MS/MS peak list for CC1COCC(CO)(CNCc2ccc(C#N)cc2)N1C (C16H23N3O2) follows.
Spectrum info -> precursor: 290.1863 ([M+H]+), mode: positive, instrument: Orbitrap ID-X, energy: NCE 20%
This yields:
290.187 21 C16H24N3O2+
158.118 100 C8H16NO2+
128.107 6 C7H14NO+
102.091 10 C5H12NO+
86.096 7 C5H12N+
72.081 2 C4H10N+
